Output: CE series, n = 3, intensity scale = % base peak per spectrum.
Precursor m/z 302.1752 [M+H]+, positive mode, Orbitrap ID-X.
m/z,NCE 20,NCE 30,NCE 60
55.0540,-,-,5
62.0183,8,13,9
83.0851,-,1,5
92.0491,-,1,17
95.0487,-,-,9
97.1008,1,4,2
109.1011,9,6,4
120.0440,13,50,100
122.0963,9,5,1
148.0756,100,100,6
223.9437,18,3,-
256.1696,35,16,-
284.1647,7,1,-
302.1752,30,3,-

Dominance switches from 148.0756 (C9H10NO+) to 120.0440 (C7H6NO+) across the collision energy range.
{"fragments": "256.1696 C17H22NO+, 148.0756 C9H10NO+, 120.0440 C7H6NO+, 92.0491 C6H6N+", "formula": "C18H23NO3", "smiles": "CC1(C)C2(C)CCC1(C(=O)N(CC)c1ccccc1)OC2=O"}
